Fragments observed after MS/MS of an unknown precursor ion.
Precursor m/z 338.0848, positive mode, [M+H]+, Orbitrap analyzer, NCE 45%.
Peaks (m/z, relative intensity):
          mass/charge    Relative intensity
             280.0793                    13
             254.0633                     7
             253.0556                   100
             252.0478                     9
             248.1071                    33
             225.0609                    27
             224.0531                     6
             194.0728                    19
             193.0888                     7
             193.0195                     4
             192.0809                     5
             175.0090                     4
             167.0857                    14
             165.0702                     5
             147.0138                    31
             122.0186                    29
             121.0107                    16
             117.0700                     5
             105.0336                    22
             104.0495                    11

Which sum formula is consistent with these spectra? C19H15NO3S. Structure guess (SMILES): O=C1OCCC1Sc1nc(-c2ccccc2)c(-c2ccccc2)o1.
